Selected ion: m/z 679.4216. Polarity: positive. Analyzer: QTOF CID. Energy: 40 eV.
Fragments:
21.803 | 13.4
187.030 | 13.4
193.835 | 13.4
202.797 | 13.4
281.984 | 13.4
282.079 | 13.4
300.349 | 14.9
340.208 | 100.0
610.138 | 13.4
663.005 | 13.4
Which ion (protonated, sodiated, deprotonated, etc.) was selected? [2M+H]+
Chemical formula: C19H25N5O
Inferred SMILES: CN(C(=O)CNC1CCc2ncnn2C1)C1CCCc2ccccc21
